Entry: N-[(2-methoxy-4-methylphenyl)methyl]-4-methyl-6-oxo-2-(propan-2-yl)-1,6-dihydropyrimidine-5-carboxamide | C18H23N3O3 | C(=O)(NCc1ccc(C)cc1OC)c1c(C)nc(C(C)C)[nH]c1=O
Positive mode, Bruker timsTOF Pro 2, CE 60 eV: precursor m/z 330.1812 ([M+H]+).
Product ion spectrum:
mz,intensity,formula
135.081,6,C9H11O+
105.070,100,C8H9+
103.054,28,C8H7+
79.054,45,C6H7+
77.039,37,C6H5+
